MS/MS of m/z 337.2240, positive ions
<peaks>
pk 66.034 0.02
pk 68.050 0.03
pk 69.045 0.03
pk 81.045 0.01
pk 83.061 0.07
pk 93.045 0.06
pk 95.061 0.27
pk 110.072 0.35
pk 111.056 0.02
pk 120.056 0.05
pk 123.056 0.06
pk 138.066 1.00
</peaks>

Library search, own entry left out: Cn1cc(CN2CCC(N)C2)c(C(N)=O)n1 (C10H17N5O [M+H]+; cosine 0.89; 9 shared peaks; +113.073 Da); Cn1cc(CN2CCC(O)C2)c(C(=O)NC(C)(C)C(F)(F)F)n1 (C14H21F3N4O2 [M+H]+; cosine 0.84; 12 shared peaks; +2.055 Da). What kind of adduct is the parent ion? [M+H]+. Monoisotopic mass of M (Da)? 336.2161. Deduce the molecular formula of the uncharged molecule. C17H28N4O3. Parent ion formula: C17H29N4O3+. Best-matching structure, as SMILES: COC1CCN(Cc2cn(C)nc2C(=O)NC2(C)CCOCC2)C1. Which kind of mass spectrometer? Bruker timsTOF Pro 2. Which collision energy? 60 eV. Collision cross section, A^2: 185.4.
